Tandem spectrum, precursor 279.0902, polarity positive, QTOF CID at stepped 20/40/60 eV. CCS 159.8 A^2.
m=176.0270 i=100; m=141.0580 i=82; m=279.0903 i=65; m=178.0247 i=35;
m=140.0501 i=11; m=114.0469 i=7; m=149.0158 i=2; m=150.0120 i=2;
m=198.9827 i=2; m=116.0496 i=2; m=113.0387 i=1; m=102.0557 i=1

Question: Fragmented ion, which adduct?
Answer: [M+H]+
Question: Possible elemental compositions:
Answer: C14H15ClN2O2 (+2.6 ppm), C7H17F3N4S2 (-6.3 ppm), C7H12ClFN8O (+8.1 ppm), C11H19ClN2O2S (-9.5 ppm); 39 CHNOPSFCl formulas within 10 ppm
Question: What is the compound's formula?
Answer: C14H15ClN2O2
Question: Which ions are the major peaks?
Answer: 176.0270 C10H7ClN+; 141.0580 C10H7N+; 140.0501 C10H6N+
Question: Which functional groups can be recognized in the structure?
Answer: alcohol, tertiary amine, benzene ring, pyridine, pyrrolidine, aryl chloride
Question: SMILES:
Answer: OC1CN(Cc2cc(Cl)cc3cccnc23)CC1O
